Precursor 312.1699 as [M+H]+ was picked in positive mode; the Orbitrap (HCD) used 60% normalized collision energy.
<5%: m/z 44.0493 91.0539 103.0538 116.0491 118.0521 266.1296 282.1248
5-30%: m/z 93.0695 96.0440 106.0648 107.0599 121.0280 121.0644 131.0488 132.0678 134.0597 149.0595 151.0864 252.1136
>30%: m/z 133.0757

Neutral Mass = 311.1634
Precursor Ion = C18H22N3O2+
Fragments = 134.0597 C8H8NO+, 133.0757 C8H9N2+, 132.0678 C8H8N2+, 131.0488 C9H7O+, 121.0644 C8H9O+, 121.0280 C7H5O2+, 107.0599 C6H7N2+, 96.0440 C5H6NO+
Formula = C18H21N3O2
Rdbe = 10
Groups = amide; aniline nitrogen; benzene ring; pyridine
Smiles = CCOc1ccccc1C(=O)N(C)C1CN(c2ccccn2)C1
